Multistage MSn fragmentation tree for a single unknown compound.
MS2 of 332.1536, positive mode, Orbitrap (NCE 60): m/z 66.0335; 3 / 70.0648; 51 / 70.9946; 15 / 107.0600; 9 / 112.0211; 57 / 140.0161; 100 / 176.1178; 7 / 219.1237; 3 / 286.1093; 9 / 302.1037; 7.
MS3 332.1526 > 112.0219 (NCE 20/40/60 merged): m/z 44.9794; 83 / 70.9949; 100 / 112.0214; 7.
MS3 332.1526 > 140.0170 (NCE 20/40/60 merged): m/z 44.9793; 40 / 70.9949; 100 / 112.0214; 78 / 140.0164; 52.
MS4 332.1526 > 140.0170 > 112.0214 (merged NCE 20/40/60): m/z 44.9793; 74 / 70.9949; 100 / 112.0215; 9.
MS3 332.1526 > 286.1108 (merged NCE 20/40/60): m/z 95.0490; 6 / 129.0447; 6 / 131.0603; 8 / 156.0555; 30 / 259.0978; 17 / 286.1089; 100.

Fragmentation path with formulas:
C16H22N5OS+ -(C11H16N4O)-> C5H6NS+
C16H22N5OS+ -(C10H16N4)-> C6H6NOS+ -(CO)-> C5H6NS+
C16H22N5OS+ -(C2H6O)-> C14H16N5S+
Q: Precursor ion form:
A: [M+H]+
Q: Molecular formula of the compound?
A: C16H21N5OS
Q: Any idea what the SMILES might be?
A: Cc1cc(N2CCCC2)nc(CNC(=O)c2sc(C)nc2C)n1
